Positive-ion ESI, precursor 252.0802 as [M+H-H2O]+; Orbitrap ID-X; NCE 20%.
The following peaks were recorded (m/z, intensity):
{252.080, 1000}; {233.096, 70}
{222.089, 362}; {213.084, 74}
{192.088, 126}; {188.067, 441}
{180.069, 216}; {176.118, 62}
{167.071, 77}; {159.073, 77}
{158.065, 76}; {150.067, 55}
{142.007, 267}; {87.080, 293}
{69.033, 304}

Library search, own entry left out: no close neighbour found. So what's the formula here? C11H15N3O3S. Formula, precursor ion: C11H14N3O2S+. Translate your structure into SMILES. Cc1nnc(NC(=O)C2CCCCC2C(=O)O)s1.
